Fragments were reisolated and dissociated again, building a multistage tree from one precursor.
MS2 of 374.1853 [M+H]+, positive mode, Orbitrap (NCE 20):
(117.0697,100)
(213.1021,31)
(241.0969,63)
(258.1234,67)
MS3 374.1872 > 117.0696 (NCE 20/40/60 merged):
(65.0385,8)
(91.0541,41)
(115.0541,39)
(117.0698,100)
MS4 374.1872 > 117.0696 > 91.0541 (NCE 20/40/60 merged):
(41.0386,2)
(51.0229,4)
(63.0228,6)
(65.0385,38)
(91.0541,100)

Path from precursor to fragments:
C23H24N3O2+ -(C14H15N3O2)-> C9H9+ -(C2H2)-> C7H7+
Q: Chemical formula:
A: C23H23N3O2
Q: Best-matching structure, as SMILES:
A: O=C(CN1C(=O)C2CCCC2=Nc2ccccc21)NC1CCc2ccccc21
